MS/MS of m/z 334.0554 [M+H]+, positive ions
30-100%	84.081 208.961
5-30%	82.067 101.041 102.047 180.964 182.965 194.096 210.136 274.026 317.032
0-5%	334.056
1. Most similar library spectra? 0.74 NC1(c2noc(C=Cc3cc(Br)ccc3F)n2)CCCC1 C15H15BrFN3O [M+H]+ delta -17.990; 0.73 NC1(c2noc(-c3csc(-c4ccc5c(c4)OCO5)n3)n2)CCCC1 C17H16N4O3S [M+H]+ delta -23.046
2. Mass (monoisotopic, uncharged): 333.0477
3. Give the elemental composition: C15H16BrN3O
4. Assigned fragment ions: 317.032 C15H14BrN2O+, 102.047 C8H6+, 101.041 C8H5+, 84.081 C5H10N+, 82.067 C5H8N+
5. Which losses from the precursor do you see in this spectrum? H3N (ammonia) to 317.032
6. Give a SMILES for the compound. C(=Cc1nc(C2(N)CCCC2)no1)c1cccc(Br)c1
7. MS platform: Bruker timsTOF Pro 2
8. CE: stepped 20/40/60 eV
9. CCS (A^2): 203.8
